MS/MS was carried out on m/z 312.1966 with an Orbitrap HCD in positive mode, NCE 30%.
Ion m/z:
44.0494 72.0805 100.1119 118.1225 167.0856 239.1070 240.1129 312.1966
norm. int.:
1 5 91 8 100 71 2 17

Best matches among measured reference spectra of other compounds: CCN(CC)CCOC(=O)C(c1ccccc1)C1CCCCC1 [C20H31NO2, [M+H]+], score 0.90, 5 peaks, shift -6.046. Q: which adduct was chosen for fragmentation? [M+H]+. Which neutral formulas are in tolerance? C11H27FN5O2P (+2.2 ppm), C20H25NO2 (+2.6 ppm), C10H23F2N7O2 (+3.8 ppm); 11 CHNOPSFCl formulas within 5 ppm. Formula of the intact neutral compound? C20H25NO2. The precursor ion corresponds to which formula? C20H26NO2+. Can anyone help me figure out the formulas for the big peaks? 239.1070 C16H15O2+; 167.0856 C13H11+; 118.1225 C6H16NO+; 100.1119 C6H14N+; 72.0805 C4H10N+. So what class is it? Benzene and substituted derivatives / Diphenylmethanes. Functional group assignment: ester, tertiary amine, benzene ring. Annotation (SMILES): CCN(CC)CCOC(=O)C(c1ccccc1)c1ccccc1. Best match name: adiphenine.
